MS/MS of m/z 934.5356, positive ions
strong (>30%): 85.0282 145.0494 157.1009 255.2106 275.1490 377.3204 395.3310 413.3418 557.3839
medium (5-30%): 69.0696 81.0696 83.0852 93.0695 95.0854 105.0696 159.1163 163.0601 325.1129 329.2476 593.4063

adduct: [M+NH4]+
formula: C46H76O18
fragments: 557.3839 C34H53O6+; 325.1129 C12H21O10+; 275.1490 C13H23O6+; 163.0601 C6H11O5+; 145.0494 C6H9O4+; 85.0282 C4H5O2+; 81.0696 C6H9+; 69.0696 C5H9+
class: Steroidal glycosides
name: challenge-130
smiles: CC(C)=C(C)CC(OC1OC(CO)C(O)C(O)C1O)C(C)C1CCC2C3CC=C4CC(OC5OC(COC6OC(CO)C(O)C(O)C6O)C(O)C(O)C5O)CC(O)C4(C)C3CCC12C
instrument: Orbitrap ID-X, MSn scans merged into one pseudo-MS2
collision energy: NCE 15/20/40/60 merged
